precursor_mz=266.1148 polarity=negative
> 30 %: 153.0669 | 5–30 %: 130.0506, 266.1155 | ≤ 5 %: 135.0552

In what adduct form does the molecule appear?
[M-H]-
What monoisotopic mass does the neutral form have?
267.1219
Possible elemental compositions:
C12H17N3O4 (+0.6 ppm), C11H22ClNO4 (-6.2 ppm), C11H20F2NO2P (+7.9 ppm); 16 CHNOPSFCl formulas within 10 ppm
Proposed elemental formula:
C12H17N3O4
Top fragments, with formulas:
130.0506 C5H8NO3-
What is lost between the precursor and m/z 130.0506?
C7H8N2O
Tentative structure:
Cn1cc(CCC(=O)N2CCOCC2C(=O)O)cn1
Instrument:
Bruker timsTOF Pro 2
CE:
20/40/60 eV combined
Collision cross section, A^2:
161.2
